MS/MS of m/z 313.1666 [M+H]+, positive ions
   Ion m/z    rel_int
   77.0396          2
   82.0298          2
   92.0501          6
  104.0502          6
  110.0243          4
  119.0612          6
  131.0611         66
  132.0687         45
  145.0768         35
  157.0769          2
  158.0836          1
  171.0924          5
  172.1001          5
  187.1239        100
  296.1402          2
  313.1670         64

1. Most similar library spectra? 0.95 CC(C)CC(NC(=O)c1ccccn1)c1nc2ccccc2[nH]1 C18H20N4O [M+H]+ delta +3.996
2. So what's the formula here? C17H20N4O2
3. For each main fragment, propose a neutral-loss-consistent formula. 187.1239 C12H15N2+; 132.0687 C8H8N2+; 131.0611 C8H7N2+
4. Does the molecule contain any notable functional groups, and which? amide, benzene ring, imidazole
5. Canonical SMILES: Cc1cc(C(=O)NC(CC(C)C)c2nc3ccccc3[nH]2)on1
6. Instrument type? Bruker timsTOF Pro 2
7. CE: stepped 20/40/60 eV
8. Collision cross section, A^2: 181.4
